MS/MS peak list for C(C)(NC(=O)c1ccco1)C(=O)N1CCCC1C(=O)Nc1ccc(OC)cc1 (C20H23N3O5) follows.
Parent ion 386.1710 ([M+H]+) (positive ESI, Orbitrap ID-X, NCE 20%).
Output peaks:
strong (>30%): 221.1289 [C12H17N2O2+] 70.0651 [C4H8N+]
medium (5-30%): 138.0551 [C7H8NO2+] 166.0502 [C8H8NO3+]
